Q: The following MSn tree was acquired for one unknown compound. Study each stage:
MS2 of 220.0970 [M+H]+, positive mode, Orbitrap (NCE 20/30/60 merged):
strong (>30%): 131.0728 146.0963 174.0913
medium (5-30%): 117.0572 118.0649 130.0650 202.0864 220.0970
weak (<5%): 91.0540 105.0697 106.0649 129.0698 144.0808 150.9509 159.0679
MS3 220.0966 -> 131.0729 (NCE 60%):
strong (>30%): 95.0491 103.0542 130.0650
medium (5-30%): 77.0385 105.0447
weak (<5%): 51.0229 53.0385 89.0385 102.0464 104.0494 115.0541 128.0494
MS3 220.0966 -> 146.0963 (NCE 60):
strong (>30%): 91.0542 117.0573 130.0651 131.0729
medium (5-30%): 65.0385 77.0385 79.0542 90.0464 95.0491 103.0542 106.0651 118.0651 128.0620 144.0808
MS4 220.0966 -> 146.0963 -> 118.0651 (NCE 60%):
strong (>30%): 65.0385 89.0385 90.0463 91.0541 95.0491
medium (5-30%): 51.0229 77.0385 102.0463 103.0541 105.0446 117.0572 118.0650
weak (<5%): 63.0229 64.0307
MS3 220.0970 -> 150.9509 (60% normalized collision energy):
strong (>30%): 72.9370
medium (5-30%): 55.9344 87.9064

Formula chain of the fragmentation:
C12H14NO3+ -(C3H5O3)-> C9H9N+
C12H14NO3+ -(C2H2O3)-> C10H12N+ -(C2H4)-> C8H8N+
formula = C12H13NO3
smiles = C1(=O)CCCc2ccccc2N1CC(=O)O
